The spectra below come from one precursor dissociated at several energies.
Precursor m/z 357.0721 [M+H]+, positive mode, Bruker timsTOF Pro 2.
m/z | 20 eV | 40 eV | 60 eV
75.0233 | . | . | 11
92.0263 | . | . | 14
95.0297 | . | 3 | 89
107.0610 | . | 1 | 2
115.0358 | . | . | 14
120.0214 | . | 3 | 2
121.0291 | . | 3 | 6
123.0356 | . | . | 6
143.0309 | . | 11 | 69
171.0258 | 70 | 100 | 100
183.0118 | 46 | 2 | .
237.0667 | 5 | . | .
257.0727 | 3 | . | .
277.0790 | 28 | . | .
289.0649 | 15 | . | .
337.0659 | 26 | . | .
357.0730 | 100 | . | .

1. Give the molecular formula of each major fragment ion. 337.0659 C15H14FN2O4S+; 277.0790 C14H11F2N2O2+; 143.0309 C7H5F2O+; 115.0358 C6H5F2+; 75.0233 C6H3+
2. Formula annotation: C15H14F2N2O4S
3. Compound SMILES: CS(=O)(=O)Nc1ccc(NC(=O)c2cccc(OC(F)F)c2)cc1
4. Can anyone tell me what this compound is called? 3-(difluoromethoxy)-N-(4-methanesulfonamidophenyl)benzamide
